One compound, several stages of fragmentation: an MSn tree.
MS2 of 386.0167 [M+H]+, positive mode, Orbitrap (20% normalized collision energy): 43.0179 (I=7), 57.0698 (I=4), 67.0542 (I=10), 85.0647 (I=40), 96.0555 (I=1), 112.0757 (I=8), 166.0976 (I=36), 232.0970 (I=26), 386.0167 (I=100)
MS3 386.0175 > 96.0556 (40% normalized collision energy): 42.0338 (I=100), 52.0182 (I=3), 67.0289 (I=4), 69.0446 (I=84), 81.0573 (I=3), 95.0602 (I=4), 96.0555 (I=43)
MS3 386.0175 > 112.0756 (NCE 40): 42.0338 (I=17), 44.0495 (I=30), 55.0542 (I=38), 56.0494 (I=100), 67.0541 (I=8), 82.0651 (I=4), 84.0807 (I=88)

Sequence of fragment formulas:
C14H17BrN3O3S+ -(C10H11BrO3S)-> C4H6N3+
Question: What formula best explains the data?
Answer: C14H16BrN3O3S
Question: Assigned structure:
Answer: O=S(=O)(Nc1cnn(CC2CCCO2)c1)c1cccc(Br)c1
